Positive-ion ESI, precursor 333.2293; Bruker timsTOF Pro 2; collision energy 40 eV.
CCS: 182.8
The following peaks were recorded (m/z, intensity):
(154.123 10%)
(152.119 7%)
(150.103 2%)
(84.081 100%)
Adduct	[M+H]+
Formula	C18H28N4O2
Smiles	CCCC(=O)N1CCCCC1C(=O)NCc1ccnc(N(C)C)c1
Name	1-butanoyl-N-{[2-(dimethylamino)pyridin-4-yl]methyl}piperidine-2-carboxamide
